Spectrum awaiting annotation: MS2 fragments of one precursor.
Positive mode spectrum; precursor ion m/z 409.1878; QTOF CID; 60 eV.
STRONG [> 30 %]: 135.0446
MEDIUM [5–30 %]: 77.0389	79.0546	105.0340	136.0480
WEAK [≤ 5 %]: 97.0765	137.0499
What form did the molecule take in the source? [M+H]+. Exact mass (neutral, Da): 408.1798. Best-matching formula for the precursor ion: C22H25N4O4+. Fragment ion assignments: 135.0446 C8H7O2+, 105.0340 C7H5O+, 79.0546 C6H7+, 77.0389 C6H5+. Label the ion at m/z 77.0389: C6H5+. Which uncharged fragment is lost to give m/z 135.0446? C14H18N4O2. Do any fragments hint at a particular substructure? 135.0446 = methylenedioxybenzyl or methoxybenzoyl, 77.0389 = phenyl. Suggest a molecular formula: C22H24N4O4. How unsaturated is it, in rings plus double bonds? 13. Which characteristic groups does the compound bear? amide; lactam; tertiary amine; benzene ring; piperazine. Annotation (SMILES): O=C1CN(C(=O)CN2CCN(Cc3ccc4c(c3)OCO4)CC2)c2ccccc2N1.
